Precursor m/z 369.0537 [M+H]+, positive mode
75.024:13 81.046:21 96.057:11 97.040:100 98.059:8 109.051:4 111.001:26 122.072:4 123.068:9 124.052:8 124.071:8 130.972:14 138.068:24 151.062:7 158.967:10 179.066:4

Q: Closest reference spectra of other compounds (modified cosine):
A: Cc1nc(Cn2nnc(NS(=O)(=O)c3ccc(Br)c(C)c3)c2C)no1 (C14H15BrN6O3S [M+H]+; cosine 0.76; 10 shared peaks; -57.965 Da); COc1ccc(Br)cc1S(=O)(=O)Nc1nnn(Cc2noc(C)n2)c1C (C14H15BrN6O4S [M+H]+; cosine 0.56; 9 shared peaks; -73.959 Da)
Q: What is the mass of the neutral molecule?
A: 368.0458
Q: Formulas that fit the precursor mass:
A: C13H13ClN6O3S (+1.6 ppm), C13H7F3N6O4 (-4.5 ppm), C15H10F6O4 (-5.2 ppm), C15H16N2O5S2 (-9.9 ppm); 178 CHNOPSFCl formulas within 10 ppm
Q: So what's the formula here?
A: C13H13ClN6O3S
Q: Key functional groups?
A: sulfonamide, benzene ring, aryl chloride
Q: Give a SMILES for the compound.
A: Cc1nc(Cn2nnc(NS(=O)(=O)c3ccc(Cl)cc3)c2C)no1
Q: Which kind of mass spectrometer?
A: Bruker timsTOF Pro 2
Q: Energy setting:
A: 60 eV
Q: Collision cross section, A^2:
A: 181.7
